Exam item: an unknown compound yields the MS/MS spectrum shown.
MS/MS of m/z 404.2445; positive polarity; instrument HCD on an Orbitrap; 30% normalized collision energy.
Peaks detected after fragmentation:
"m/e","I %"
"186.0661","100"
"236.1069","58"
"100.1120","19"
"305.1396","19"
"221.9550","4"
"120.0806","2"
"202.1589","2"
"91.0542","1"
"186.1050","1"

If [M+H]+ is correct, the neutral compound is 404.2445 - 1.0073 = 403.2372 Da.
There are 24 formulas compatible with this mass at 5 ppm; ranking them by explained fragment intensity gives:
C24H29N5O 0.0 ppm, 98%
C16H31ClFN9 -0.7 ppm, 98%
C21H30FN5O2 -2.8 ppm, 61%
C22H34N3O2P -4.1 ppm, 61%
Tie-break: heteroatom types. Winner C24H29N5O (0.0 ppm, RDBE 13); runner-up C16H31ClFN9 needs more element kinds.
Main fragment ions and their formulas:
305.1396 C18H17N4O+, loss of C6H13N
236.1069 C16H14NO+, loss of C8H16N4
186.0661 C10H8N3O+, loss of C14H22N2
100.1120 C6H14N+, loss of C18H16N4O
Possible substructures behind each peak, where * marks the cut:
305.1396 *C(CNC(=O)c1ccccc1Cn1cncn1)c1ccccc1
236.1069 *Cc1ccccc1C(=O)NCC(*)c1ccccc1
186.0661 *C(=O)c1ccccc1Cn1cncn1
100.1120 *N1CCC(C)CC1
Everything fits c1ccc(C(CNC(=O)c2ccccc2Cn2cncn2)N2CCC(C)CC2)cc1, a C24H29N5O molecule.
